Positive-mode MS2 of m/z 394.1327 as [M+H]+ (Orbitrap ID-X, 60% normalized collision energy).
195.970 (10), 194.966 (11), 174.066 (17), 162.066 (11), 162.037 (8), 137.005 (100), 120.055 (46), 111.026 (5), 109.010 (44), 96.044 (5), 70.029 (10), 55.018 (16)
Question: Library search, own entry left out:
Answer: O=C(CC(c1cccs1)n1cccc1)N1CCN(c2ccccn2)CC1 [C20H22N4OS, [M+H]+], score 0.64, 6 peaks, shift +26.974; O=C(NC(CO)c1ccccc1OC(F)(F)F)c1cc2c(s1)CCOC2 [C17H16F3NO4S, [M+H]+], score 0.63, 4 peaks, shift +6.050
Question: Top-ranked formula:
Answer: C20H19N5O2S
Question: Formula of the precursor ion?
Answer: C20H20N5O2S+
Question: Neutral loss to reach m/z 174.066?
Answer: C11H12N2OS
Question: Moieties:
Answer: amide, pyridine, thiophene
Question: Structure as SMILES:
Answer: O=C(CC(c1ccsc1)n1cccc1)NCCc1nc(-c2ccccn2)no1
